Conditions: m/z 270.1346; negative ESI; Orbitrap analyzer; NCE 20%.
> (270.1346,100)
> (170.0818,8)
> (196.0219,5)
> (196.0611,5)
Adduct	[M-H]-
Neutral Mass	271.1420
Candidate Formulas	C13H21NO5 (-0.4 ppm), C9H17F4N5 (-0.5 ppm), C7H22N5O4P (+3.5 ppm), C14H25NS2 (-3.6 ppm), C10H22FNO6 (-4.6 ppm); 8 CHNOPSFCl formulas within 5 ppm
Formula	C13H21NO5
Fragments	196.0611 C9H10NO4-; 170.0818 C8H12NO3-
Rdbe	4
Smiles	CC(C)(C)OC(=O)N1C2CCC(C(O)C2)C1C(=O)O
